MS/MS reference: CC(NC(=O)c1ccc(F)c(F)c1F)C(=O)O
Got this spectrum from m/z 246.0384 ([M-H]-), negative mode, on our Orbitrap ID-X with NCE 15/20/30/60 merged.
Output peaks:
"41.9982","20"
"71.0136","4"
"73.0080","5"
"93.0143","44"
"111.0049","84"
"113.0207","67"
"114.0194","23"
"131.0111","100"
"138.0156","68"
"154.0468","11"
"155.0310","15"
"167.0184","69"
"182.0416","97"
"198.0366","11"
"226.0314","6"
"246.0375","18"
